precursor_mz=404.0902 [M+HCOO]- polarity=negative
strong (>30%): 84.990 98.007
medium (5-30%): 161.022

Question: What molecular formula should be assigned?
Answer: C15H16F3N3O2S
Question: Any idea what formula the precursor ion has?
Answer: C16H17F3N3O4S-
Question: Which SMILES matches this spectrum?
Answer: Cc1cnc(CNC(=O)NC(C)c2ccc(OC(F)(F)F)cc2)s1
Question: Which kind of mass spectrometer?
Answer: Bruker timsTOF Pro 2
Question: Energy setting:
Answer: 60 eV
Question: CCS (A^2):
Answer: 192.3
